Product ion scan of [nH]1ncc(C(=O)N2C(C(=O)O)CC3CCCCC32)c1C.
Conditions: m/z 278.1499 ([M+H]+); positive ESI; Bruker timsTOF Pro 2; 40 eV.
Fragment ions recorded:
74.025	5	C2H4NO2+
81.071	3	C6H9+
109.040	100	C5H5N2O+
124.113	43	C8H14N+
170.118	29	C9H16NO2+
Ion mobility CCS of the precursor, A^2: 163.0
